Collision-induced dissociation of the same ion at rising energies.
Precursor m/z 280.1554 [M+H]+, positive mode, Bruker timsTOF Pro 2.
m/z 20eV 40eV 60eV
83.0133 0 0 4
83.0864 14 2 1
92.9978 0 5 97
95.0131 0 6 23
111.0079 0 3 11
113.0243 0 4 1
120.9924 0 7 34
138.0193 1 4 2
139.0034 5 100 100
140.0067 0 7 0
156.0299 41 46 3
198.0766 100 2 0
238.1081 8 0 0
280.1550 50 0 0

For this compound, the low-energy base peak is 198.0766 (C9H12NO4+) and the high-energy base peak is 139.0034 (C6H3O4+).
- List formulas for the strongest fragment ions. 198.0766 C9H12NO4+; 156.0299 C6H6NO4+; 139.0034 C6H3O4+; 120.9924 C6HO3+; 111.0079 C5H3O3+; 95.0131 C5H3O2+; 92.9978 C5HO2+; 83.0864 C6H11+
- Suggest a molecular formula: C15H21NO4
- Candidate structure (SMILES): o1cc(C(=O)O)cc1C(=O)N(C(C)C)C1CC(C)(C)C1
